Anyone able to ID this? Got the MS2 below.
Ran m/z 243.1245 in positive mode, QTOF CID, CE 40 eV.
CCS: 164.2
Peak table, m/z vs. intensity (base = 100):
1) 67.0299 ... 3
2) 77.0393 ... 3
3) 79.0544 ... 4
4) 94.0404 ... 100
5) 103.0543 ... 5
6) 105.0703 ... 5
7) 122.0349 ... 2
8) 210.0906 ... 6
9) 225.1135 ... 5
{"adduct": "[M+H]+", "formula": "C13H14N4O", "smiles": "CCc1cccc(NC(=O)c2nccnc2N)c1"}
